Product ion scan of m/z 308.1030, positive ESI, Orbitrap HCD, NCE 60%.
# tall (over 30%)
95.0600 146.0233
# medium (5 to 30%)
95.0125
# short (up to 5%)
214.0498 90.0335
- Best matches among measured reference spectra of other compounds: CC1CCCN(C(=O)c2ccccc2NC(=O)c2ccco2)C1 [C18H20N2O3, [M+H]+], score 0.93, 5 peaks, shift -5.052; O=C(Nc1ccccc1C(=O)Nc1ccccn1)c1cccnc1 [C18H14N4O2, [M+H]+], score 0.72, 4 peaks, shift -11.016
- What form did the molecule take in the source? [M+H]+
- What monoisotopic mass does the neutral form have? 307.0957
- Top-ranked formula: C17H13N3O3
- Annotated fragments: 214.0498 C12H8NO3+; 146.0233 C8H4NO2+; 95.0600 C5H7N2+; 95.0125 C5H3O2+
- What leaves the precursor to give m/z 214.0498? C5H6N2
- Identify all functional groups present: amide, benzene ring, pyridine, furan
- Give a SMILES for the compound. C(=O)(Nc1ccncc1)c1ccccc1NC(=O)c1ccco1
